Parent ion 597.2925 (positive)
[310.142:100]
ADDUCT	[2M+Na]+
NEUTRAL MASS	287.1521
FORMULA	C17H21NO3
FRAGMENTS	310.142 C17H21NNaO3+
RDBE	8
INSTRUMENT	Bruker timsTOF Pro 2
COLLISION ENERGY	40 eV
CCS	225.7
